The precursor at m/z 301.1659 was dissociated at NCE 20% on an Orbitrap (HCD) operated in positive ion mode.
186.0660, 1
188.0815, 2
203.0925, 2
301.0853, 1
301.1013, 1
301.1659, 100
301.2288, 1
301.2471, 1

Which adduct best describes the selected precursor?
[M+H]+
Formula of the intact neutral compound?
C16H20N4O2
Deduce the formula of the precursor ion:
C16H21N4O2+
RDB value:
9
SMILES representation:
Cn1cc(-c2cncc(C(=O)NC3CCC(O)CC3)c2)cn1
